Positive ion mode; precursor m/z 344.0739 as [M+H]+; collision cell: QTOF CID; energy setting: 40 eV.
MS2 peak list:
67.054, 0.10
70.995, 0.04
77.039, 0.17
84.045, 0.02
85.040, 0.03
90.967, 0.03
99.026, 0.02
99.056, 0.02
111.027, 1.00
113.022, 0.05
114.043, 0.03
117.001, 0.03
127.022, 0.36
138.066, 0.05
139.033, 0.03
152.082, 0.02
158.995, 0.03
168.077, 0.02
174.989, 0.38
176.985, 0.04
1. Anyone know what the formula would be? C13H17N3O4S2
2. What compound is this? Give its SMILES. Cc1nnc(C2CN(S(=O)(=O)c3cc(C)sc3C)CCO2)o1
